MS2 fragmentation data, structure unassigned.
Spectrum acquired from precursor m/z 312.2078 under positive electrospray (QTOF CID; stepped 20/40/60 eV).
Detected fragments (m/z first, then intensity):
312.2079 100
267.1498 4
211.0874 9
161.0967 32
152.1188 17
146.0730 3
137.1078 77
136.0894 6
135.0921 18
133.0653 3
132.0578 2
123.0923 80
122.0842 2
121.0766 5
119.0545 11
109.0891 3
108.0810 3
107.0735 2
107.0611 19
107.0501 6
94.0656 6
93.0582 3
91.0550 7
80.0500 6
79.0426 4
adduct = [M+H]+
formula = C19H25N3O
smiles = CN(C)c1ccncc1CNC1CC(C)(C)Oc2ccccc21
